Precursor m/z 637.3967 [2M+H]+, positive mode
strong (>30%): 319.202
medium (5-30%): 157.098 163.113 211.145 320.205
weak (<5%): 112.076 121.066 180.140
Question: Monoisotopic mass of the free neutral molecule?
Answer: 318.1943
Question: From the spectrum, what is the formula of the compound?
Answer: C18H26N2O3
Question: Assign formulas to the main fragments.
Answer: 319.202 C18H27N2O3+; 211.145 C11H19N2O2+; 163.113 C11H15O+
Question: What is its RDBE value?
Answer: 7
Question: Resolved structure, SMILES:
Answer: COc1ccc(C(C)(C)CNC(=O)C2CCCCC(=O)N2)cc1
Question: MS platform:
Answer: Bruker timsTOF Pro 2
Question: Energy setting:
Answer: 40 eV
Question: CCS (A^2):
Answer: 253.9
